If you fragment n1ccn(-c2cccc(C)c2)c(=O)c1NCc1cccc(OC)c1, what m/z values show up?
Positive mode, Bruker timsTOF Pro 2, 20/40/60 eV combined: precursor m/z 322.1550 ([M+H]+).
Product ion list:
65.039;24[C5H5+]  77.039;95[C6H5+]  78.047;67[C6H6+]  91.055;321[C7H7+]  106.042;37  121.066;999[C8H9O+]  322.155;454[C19H20N3O2+]
